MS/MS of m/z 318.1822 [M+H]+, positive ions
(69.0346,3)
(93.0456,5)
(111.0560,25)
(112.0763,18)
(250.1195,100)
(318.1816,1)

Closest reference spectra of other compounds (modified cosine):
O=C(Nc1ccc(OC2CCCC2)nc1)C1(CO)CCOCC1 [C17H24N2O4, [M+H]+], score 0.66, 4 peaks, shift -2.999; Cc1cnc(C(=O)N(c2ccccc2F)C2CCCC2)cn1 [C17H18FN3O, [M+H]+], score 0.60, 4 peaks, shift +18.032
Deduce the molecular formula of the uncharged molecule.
C17H23N3O3
Unsaturation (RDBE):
8
Groups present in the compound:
amide; lactam; pyridine
Annotated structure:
CC1CC(=O)NC(C(=O)Nc2ccc(OC3CCCC3)nc2)C1
Name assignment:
(2S,4S)-N-[6-(cyclopentyloxy)pyridin-3-yl]-4-methyl-6-oxopiperidine-2-carboxamide
Instrument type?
Bruker timsTOF Pro 2
Collision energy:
stepped 20/40/60 eV
CCS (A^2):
188.4
